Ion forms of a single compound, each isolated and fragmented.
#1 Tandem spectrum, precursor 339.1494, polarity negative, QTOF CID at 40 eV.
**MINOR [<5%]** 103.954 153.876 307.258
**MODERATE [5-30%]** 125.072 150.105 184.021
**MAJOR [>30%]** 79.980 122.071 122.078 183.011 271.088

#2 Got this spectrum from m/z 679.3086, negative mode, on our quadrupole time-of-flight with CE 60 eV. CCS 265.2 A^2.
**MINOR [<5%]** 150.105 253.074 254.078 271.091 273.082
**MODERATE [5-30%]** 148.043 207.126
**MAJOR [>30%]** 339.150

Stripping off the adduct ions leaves 340.1567 from 339.1494 as [M-H]-; 340.1579 from 679.3086 as [2M-H]-.
formula: C15H24N4O3S
fragments: from the [2M-H]- precursor, 339.150 C15H23N4O3S-, 207.126 C10H15N4O-, 148.043 C5H10NO2S-
smiles: CN1C(=O)CC(CNS(=O)(=O)CCC2CC2)C1c1nccn1C
